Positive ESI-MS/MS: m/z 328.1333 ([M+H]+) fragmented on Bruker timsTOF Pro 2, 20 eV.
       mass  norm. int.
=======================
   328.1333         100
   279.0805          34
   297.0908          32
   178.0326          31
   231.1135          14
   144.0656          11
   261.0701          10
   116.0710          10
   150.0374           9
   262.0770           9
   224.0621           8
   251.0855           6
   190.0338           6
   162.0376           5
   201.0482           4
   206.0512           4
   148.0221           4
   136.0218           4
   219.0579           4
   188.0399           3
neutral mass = 327.1253
precursor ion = C14H22N3O4S+
fragments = 297.0908 C13H17N2O4S+, 279.0805 C13H15N2O3S+, 261.0701 C13H13N2O2S+, 231.1135 C13H15N2O2+, 178.0326 C9H8NOS+
neutral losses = CH5N (methylamine) to 297.0908
formula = C14H21N3O4S
rdbe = 6
groups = ester; methoxy; tertiary amine; aniline nitrogen; sulfonamide; benzene ring; piperazine
smiles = CNS(=O)(=O)c1ccccc1N1CCN(CC(=O)OC)CC1
